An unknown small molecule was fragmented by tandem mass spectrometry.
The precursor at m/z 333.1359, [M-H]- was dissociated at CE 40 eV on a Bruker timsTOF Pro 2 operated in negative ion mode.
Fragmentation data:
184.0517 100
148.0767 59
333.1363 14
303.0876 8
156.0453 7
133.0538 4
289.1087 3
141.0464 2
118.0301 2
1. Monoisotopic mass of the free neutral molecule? 334.1430
2. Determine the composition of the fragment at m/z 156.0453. C10H6NO-
3. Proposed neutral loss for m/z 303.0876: C2H6
4. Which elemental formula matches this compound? C19H18N4O2
5. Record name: 4-(N-methylacetamido)-N-[4-(1H-pyrazol-3-yl)phenyl]benzamide
6. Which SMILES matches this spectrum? CC(=O)N(C)c1ccc(C(=O)Nc2ccc(-c3cc[nH]n3)cc2)cc1
